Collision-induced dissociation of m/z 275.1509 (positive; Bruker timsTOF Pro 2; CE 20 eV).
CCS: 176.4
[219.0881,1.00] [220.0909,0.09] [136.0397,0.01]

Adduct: [M+H]+
Formula: C14H18N4O2
Fragments: 219.0881 C10H11N4O2+
Neutral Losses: C4H8 (butene) to 219.0881
Name: N-(1-tert-butyl-1H-pyrazol-4-yl)-2-hydroxy-6-methylpyridine-4-carboxamide
Smiles: Cc1cc(C(=O)Nc2cnn(C(C)(C)C)c2)cc(O)n1
